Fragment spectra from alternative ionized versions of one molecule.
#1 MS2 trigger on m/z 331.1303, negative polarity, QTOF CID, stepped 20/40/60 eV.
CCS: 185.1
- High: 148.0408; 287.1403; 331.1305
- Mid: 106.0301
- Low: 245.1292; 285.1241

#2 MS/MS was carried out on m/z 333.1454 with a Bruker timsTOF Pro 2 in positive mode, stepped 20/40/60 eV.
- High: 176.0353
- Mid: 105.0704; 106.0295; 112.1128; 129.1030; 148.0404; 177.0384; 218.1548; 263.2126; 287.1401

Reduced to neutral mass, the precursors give 332.1376 from 331.1303 as [M-H]-, 332.1381 from 333.1454 as [M+H]+.
FORMULA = C17H20N2O5
FRAGMENTS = from the [M+H]+ precursor, 287.1401 C16H19N2O3+, 218.1548 C14H20NO+, 176.0353 C9H6NO3+, 148.0404 C8H6NO2+, 112.1128 C7H14N+
SMILES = CC1CCC(NC(=O)c2ccc3c(c2)NC(=O)CO3)(C(=O)O)CC1
